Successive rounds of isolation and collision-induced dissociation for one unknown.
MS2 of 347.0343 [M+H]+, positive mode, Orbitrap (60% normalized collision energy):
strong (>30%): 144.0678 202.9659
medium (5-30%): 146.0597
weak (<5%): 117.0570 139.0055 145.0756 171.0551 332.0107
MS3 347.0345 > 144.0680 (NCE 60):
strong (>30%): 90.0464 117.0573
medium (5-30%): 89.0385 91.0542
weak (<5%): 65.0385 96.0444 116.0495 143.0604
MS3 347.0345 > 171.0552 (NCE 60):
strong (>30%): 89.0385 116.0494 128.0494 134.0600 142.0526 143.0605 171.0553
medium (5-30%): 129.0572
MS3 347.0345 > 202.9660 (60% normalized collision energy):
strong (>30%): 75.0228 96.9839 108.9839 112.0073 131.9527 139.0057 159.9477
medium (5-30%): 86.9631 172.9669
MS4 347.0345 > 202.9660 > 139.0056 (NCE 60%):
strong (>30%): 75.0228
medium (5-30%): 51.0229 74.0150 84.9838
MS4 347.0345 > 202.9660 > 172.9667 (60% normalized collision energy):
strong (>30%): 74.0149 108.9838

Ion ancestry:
C17H13Cl2N2O2+ -(C8H5Cl2O2)-> C9H8N2+
C17H13Cl2N2O2+ -(C7H6Cl2O)-> C10H7N2O+
C17H13Cl2N2O2+ -(C9H8N2)-> C8H5Cl2O2+
1. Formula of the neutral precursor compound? C17H12Cl2N2O2
2. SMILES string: COc1c(Cl)cc(C(=O)Nc2cccc3ncccc23)cc1Cl
3. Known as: 3,5-dichloro-4-methoxy-N-(5-quinolinyl)benzamide
